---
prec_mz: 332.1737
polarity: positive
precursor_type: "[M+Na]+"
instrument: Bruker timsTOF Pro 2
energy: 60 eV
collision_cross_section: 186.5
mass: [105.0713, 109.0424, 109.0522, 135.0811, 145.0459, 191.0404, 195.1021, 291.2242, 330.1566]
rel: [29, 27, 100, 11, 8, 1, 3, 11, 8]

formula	C19H23N3O
smiles	O=C(c1cccc2nccnc12)N1CC2(CCCC2)C1C(C)C
